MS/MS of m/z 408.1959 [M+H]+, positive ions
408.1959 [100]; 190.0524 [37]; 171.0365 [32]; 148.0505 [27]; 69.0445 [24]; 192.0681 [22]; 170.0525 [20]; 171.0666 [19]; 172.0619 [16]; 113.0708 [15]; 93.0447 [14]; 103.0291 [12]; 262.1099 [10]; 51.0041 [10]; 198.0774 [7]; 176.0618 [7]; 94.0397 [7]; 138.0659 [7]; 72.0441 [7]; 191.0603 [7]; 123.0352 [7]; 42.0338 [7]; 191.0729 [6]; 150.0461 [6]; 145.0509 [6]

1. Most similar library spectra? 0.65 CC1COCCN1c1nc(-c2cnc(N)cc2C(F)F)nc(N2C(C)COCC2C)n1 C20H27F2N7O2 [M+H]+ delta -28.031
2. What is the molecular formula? C18H23F2N7O2
3. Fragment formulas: 172.0619 C8H6N5+, 148.0505 C7H6N3O+, 93.0447 C5H5N2+
4. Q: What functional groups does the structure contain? pyridine, morpholine
5. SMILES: c1(N)cc(C(F)F)c(-c2nc(N3CCOCC3)nc(N3CCOCC3C)n2)cn1
6. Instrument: Orbitrap ID-X, MSn scans merged into one pseudo-MS2
7. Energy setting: merged NCE 20/40/60/75
